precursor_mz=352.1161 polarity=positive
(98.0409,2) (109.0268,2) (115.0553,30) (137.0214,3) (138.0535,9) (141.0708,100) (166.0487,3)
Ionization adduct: [M+H]+
From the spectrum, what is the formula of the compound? C18H16F3NO3
Fragmentation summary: 138.0535 C5H7F3N+
Connectivity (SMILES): O=C(O)C1CN(C(=O)Cc2ccc3ccccc3c2)CC1C(F)(F)F
Instrument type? Bruker timsTOF Pro 2
Which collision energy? 60 eV
CCS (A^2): 178.8
